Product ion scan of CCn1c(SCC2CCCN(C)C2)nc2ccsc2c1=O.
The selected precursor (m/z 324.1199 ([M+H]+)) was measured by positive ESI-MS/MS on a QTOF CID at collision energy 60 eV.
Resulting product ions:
| m/z | rel. int. |
|---|---|
| 79.0547 | 46 |
| 82.0667 | 75 |
| 84.0820 | 161 |
| 96.0817 | 107 |
| 97.0893 | 131 |
| 110.0978 | 90 |
| 112.1131 | 999 |
| 113.0432 | 40 |
| 138.0026 | 26 |
| 144.0844 | 85 |
| 150.9968 | 40 |
| 153.0113 | 49 |
| 167.9568 | 20 |
